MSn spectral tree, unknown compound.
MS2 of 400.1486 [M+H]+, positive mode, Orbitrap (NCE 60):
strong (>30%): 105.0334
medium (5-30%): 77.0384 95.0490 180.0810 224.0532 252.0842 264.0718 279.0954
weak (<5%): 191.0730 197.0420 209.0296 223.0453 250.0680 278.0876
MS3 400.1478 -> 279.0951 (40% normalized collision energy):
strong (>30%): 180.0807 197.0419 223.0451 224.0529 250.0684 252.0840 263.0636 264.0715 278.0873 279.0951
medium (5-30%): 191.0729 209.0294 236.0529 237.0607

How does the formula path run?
C24H22N3OS+ -(C7H7NO)-> C17H15N2S+
Question: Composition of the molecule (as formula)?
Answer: C24H21N3OS
Question: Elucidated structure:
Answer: CCc1nc(-c2cccc(C)c2)c(-c2ccnc(NC(=O)c3ccccc3)c2)s1
